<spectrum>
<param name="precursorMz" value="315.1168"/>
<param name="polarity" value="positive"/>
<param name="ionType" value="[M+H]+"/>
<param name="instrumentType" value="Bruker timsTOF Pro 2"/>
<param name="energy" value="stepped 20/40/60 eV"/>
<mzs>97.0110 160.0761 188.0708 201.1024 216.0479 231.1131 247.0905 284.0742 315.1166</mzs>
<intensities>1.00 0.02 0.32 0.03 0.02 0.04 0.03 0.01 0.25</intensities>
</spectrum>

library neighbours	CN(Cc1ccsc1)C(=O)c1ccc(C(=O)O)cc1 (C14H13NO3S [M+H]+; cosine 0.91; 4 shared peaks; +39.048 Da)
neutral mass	314.1089
candidate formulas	C25H14 (-0.1 ppm), C12H21F2O5P (+0.2 ppm), C15H12F2N6 (+1.2 ppm), C17H18N2O2S (+2.0 ppm); 53 CHNOPSFCl formulas within 10 ppm
formula	C17H18N2O2S
precursor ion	C17H19N2O2S+
rdbe	10
smiles	CN(Cc1ccsc1)C(=O)c1cccc(NC(=O)C2CC2)c1
